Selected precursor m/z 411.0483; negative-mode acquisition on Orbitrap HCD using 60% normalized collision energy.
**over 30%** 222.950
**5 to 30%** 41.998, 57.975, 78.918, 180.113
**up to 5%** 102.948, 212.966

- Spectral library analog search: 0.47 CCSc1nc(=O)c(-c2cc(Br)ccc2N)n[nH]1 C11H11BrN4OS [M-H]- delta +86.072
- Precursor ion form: [M-H]-
- State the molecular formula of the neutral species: C16H21BrN4O2S
- What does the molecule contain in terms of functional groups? amide, tertiary amine, benzene ring, piperidine, aryl bromide
- 2D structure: O=C(CCN1CCCCC1)NNC(=S)NC(=O)c1ccc(Br)cc1
